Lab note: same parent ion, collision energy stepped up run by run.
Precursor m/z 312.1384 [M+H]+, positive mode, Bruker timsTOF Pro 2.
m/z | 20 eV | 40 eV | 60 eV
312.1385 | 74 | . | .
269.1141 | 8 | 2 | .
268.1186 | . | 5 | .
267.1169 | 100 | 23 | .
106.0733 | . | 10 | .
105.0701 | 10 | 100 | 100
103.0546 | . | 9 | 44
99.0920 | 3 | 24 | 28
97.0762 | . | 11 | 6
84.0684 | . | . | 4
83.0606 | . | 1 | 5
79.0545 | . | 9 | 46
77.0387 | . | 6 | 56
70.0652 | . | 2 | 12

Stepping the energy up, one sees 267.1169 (C13H19N2O2S+) lose its lead to 105.0701 (C8H9+).
FRAGMENTS	267.1169 C13H19N2O2S+, 105.0701 C8H9+, 103.0546 C8H7+, 99.0920 C5H11N2+, 97.0762 C5H9N2+, 79.0545 C6H7+, 77.0387 C6H5+, 70.0652 C4H8N+
FORMULA	C14H21N3O3S
SMILES	NC(=O)CN1CCN(S(=O)(=O)CCc2ccccc2)CC1
